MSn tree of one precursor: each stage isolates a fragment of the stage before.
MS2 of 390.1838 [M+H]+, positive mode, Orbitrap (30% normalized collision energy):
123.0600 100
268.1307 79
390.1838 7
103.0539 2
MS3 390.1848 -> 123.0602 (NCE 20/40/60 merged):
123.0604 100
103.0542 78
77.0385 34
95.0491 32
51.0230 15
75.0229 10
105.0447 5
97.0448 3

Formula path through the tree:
C21H21FN7+ -(C13H13N7)-> C8H8F+
Formula: C21H20FN7
Name: ilginatinib
Smiles: CC(Nc1cc(-c2cnn(C)c2)cc(Nc2cnccn2)n1)c1ccc(F)cc1
